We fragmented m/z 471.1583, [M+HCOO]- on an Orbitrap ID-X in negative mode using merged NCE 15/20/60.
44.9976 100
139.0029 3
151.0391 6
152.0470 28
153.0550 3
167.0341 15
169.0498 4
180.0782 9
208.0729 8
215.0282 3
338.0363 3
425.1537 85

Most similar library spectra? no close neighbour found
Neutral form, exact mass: 426.1613
Which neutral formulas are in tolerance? C17H28ClF5O4 (+1.1 ppm), C17H31ClN2O6S (+2.3 ppm), C15H24F6N2O5 (+2.7 ppm), C23H26N2O4S (-2.9 ppm); 95 CHNOPSFCl formulas within 5 ppm
Give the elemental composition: C23H26N2O4S
What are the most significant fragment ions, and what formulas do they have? 425.1537 C23H25N2O4S-, 208.0729 C11H12O4-, 180.0782 C10H12O3-
What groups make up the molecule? amide; benzene ring; pyridine; thiophene
Which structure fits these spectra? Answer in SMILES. CCOc1cc(C(=O)NCc2cncc(-c3ccsc3)c2)cc(OCC)c1OCC
